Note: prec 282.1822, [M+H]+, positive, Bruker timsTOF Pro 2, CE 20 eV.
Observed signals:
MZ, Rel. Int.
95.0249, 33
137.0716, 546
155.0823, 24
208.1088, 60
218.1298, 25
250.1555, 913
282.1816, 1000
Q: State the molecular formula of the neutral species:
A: C14H23N3O3
Q: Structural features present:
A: amide; methoxy; pyrrolidine; imidazole
Q: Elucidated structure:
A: COCC1CC(OC)CN1C(=O)c1cn(C(C)C)cn1
